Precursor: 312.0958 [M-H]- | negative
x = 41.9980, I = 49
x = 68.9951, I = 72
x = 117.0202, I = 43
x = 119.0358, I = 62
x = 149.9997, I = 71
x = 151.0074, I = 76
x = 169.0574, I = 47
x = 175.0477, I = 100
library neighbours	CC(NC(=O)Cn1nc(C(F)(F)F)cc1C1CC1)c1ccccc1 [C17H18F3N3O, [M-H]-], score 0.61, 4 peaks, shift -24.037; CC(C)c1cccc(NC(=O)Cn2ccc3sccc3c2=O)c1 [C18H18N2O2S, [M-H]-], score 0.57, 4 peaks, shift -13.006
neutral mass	313.1038
formula	C14H14F3N3O2
fragments	175.0477 C7H6F3N2-; 169.0574 C8H7F2N2-; 68.9951 CF3-; 41.9980 CNO-
diagnostic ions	41.9980 = cyanate
groups	amide; furan; pyrazole; trifluoromethyl
smiles	C1(c2cc(C(F)(F)F)nn2CC(=O)NCc2ccco2)CC1
instrument	Orbitrap ID-X
collision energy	NCE 60
